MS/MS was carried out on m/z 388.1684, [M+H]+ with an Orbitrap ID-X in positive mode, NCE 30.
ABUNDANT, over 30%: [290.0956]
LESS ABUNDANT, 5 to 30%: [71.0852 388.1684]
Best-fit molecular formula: C20H25N3O3S
Inferred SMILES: CCC(CC)C(=O)Nc1nc(-c2ccc3c(c2)N(CC)C(=O)CO3)c(C)s1
